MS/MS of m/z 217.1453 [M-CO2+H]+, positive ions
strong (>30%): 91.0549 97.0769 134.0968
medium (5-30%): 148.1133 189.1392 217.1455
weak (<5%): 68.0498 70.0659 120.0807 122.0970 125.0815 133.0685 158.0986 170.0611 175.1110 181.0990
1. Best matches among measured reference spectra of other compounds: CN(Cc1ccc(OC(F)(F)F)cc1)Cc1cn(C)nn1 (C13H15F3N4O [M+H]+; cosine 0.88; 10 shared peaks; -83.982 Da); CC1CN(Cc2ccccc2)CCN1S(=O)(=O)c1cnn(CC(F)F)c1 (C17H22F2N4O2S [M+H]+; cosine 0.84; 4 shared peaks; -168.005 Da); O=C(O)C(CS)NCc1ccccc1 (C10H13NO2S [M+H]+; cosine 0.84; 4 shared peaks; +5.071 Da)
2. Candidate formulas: C13H16N4O2 (+2.0 ppm), C10H17FN4O3 (-2.4 ppm), C8H17ClN8 (+5.3 ppm), C7H18F2N4O4 (-6.8 ppm), C12H20O6 (+7.2 ppm); 11 CHNOPSFCl formulas within 10 ppm
3. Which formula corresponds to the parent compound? C13H16N4O2
4. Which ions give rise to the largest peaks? 134.0968 C9H12N+; 91.0549 C7H7+
5. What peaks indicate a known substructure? 91.0549 = benzyl/tropylium
6. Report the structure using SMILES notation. CN(Cc1cn(C)nn1)C(C(=O)O)c1ccccc1
7. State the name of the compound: 2-{methyl[(1-methyl-1H-1,2,3-triazol-4-yl)methyl]amino}-2-phenylacetic acid
8. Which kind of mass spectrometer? Bruker timsTOF Pro 2
9. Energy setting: 20 eV
10. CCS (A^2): 148.7
